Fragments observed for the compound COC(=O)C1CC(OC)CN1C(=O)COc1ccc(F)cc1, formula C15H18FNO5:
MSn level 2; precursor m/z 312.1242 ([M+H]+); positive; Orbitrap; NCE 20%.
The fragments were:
ProductMz,height,Annotation
100.0755,0.08,C5H10NO+
125.0399,0.03,C7H6FO+
160.0967,0.02,C7H14NO3+
172.0967,0.06,C8H14NO3+
192.0817,0.07,C11H11FNO+
224.1081,0.20,C12H15FNO2+
252.1028,1.00,C13H15FNO3+
280.0976,0.02,C14H15FNO4+
312.1242,0.12,C15H19FNO5+
